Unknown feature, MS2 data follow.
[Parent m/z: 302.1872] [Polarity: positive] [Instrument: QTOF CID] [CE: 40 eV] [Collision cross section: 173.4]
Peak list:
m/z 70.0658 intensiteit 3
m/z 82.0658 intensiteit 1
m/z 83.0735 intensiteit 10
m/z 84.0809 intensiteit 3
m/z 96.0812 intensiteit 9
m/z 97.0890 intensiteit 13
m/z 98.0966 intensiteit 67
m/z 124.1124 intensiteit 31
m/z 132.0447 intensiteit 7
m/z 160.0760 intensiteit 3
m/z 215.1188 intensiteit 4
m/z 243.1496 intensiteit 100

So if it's [M+H]+, the molecule itself is 302.1872 - 1.0073 = 301.1799 Da.
Mass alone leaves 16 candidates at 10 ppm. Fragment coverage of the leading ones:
C8H25FN7O2P +2.6 ppm, 80%
C17H23N3O2 +3.0 ppm, 98%
C12H24ClN7 +5.8 ppm, 54%
C10H20FN9O +8.1 ppm, 94%
Preferred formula C17H23N3O2 -- +3.0 ppm, RDBE 8, strongest fragment support.
Assigned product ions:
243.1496 C15H19N2O+, loss of C2H5NO
215.1188 C13H15N2O+, loss of C4H9NO
132.0447 C8H6NO+, loss of C9H18N2O
124.1124 C8H14N+, loss of C9H10N2O2
98.0966 C6H12N+, loss of C11H12N2O2
97.0890 C6H11N+, loss of C11H13N2O2
96.0812 C6H10N+, loss of C11H14N2O2
84.0809 C5H10N+, loss of C12H14N2O2; tetrahydropyridinium (piperidine type)
83.0735 C5H9N+, loss of C12H15N2O2
Structural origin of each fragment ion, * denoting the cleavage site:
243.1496 *C1CCCCN1CCCOc1cccc(C#N)c1
215.1188 *CCCN(*)CCCOc1cccc(C#N)c1
132.0447 *COc1cccc(C#N)c1
84.0809 *C1CCCCN1*
It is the C17H23N3O2 compound drawn as N#Cc1cccc(OCCCN2CCCCC2CC(N)=O)c1.
